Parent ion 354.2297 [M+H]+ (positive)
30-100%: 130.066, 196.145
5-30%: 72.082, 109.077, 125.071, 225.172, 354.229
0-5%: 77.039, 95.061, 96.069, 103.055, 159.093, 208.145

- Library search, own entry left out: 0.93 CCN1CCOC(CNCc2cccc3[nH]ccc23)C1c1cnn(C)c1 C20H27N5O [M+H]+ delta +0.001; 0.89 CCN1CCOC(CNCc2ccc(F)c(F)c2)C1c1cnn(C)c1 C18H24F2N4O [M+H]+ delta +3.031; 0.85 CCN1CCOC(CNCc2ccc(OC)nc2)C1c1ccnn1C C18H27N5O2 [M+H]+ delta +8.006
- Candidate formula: C20H27N5O
- Diagnostic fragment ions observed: 77.039 = phenyl
- Present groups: secondary amine, tertiary amine, benzene ring, indole, morpholine, pyrazole
- SMILES: C1CN(CC)C(c2cnn(C)c2)C(CNCc2cccc3cc[nH]c23)O1
- Which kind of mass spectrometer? Bruker timsTOF Pro 2
- Energy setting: 20/40/60 eV combined
- CCS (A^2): 180.5
